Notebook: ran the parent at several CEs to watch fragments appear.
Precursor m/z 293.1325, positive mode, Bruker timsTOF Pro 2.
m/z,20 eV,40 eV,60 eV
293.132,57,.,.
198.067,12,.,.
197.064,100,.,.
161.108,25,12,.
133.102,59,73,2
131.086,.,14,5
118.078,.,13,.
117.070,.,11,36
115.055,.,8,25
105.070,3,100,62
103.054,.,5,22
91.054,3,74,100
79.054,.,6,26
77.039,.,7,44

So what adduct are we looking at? [M+H]+. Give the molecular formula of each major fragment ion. 197.064 C10H13O2S+, 133.102 C10H13+, 131.086 C10H11+, 118.078 C9H10+, 117.070 C9H9+, 115.055 C9H7+, 79.054 C6H7+, 77.039 C6H5+. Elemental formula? C15H20N2O2S. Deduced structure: Cc1cc(C)n(S(=O)(=O)c2ccc(C(C)(C)C)cc2)n1.
